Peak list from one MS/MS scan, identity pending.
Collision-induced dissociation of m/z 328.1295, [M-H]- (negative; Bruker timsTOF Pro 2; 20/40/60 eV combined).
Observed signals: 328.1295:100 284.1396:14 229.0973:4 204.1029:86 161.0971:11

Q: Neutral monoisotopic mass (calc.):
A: 329.1376
Q: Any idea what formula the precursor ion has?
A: C17H18N3O4-
Q: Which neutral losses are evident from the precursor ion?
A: CO2 (carbon dioxide) to 284.1396
Q: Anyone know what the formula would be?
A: C17H19N3O4
Q: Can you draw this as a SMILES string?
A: OC(=O)Cn1ccc(NC(=O)C2(c3ccccc3)CCOCC2)n1
